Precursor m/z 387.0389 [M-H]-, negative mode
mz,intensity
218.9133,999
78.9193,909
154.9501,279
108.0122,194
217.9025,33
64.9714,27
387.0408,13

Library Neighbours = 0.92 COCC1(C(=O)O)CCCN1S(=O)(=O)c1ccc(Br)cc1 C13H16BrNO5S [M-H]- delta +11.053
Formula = C15H21BrN2O3S
Precursor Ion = C15H20BrN2O3S-
Smiles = CN(C)S(=O)(=O)c1cc(C(=O)NC2CCCCC2)ccc1Br
Instrument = Bruker timsTOF Pro 2
Collision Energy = 40 eV
Ccs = 183.4
